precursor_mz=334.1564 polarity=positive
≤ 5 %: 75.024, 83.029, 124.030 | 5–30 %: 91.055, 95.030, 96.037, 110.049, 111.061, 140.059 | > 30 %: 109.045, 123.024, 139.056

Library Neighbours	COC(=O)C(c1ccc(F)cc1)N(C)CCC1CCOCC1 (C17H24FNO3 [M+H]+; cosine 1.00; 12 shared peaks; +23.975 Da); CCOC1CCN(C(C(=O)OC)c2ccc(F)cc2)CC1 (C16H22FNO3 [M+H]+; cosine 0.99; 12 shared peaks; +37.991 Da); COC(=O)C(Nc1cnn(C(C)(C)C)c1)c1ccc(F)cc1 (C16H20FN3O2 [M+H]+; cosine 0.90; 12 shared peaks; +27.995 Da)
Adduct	[M+H]+
Formula	C17H20FN3O3
Fragments	139.056 C8H8FO+, 123.024 C7H4FO+, 111.061 C7H8F+, 109.045 C7H6F+, 95.030 C6H4F+, 91.055 C7H7+
Diagnostic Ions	109.045 = fluorobenzyl; 91.055 = benzyl/tropylium
Rdbe	9
Groups	ester, methoxy, tertiary amine, benzene ring, piperidine, aryl fluoride
Smiles	COC(=O)C(c1ccc(F)cc1)N1CCC(c2nc(C)no2)CC1
Name	methyl 2-(4-fluorophenyl)-2-[4-(3-methyl-1,2,4-oxadiazol-5-yl)piperidin-1-yl]acetate
Instrument	Bruker timsTOF Pro 2
Collision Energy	60 eV
Ccs	175.4
